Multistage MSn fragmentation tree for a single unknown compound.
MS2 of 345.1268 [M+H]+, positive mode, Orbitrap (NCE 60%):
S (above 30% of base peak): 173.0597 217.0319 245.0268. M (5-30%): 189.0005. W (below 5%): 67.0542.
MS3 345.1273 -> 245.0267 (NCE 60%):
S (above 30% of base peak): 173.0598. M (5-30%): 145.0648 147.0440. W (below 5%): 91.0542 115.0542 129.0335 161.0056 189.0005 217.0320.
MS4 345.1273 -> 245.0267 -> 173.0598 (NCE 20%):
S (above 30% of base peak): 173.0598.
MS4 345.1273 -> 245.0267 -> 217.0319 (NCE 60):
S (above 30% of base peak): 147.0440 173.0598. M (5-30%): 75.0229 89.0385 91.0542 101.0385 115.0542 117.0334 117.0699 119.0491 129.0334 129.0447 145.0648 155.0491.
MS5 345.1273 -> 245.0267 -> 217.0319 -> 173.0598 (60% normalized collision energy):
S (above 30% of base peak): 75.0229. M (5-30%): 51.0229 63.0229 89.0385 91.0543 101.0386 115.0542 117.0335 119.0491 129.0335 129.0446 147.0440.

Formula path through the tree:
C18H21N2O3S+ -(C5H12N2)-> C13H9O3S+ -(CO)-> C12H9O2S+ -(CS)-> C11H9O2+
FORMULA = C18H20N2O3S
SMILES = C1CC1C(N)CNC(=O)c1ccc(-c2ccc3c(c2)OCCO3)s1
